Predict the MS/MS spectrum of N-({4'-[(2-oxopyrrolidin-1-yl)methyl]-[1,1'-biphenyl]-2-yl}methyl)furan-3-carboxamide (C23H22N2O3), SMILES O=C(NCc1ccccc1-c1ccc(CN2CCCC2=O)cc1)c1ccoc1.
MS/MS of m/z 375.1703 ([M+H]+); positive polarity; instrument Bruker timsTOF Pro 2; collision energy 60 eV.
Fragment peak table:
179.086, 1.00
178.078, 0.71
95.013, 0.13
81.033, 0.10
98.060, 0.04
70.065, 0.04
177.070, 0.03
